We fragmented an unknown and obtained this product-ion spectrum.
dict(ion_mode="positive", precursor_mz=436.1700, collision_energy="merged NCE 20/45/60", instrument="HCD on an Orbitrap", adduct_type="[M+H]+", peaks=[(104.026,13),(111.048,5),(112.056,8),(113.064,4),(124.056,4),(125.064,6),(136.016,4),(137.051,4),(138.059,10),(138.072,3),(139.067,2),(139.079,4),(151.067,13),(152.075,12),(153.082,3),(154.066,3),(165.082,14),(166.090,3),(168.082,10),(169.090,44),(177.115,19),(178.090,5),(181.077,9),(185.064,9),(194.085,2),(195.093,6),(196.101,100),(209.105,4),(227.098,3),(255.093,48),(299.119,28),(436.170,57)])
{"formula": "C21H26FN3O4S", "name": "N,N-diethyl-4-{[3-fluoro-5-(morpholin-4-yl)phenyl]sulfamoyl}benzamide", "smiles": "CCN(CC)C(=O)c1ccc(S(=O)(=O)Nc2cc(F)cc(N3CCOCC3)c2)cc1"}
